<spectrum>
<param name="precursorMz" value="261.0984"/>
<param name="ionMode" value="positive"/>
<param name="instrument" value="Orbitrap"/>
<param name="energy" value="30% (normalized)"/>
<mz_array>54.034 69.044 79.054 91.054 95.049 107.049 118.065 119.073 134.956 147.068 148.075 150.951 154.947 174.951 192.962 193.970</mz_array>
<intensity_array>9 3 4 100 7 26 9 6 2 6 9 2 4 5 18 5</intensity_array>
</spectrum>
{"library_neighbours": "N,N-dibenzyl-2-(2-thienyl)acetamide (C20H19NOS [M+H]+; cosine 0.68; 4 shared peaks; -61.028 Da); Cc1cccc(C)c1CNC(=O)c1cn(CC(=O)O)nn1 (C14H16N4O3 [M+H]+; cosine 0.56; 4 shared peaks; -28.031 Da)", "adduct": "[M+H]+", "formula": "C12H12N4O3", "class": "Organic 1,3-dipolar compounds > Allyl-type 1,3-dipolar organic compounds > Organic nitro compounds", "name": "Benznidazole", "smiles": "O=C(Cn1ccnc1[N+](=O)[O-])NCc1ccccc1"}
